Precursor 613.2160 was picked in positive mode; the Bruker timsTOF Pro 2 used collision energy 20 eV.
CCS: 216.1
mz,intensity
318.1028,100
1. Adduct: [2M+Na]+
2. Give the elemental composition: C14H15F2N3O2
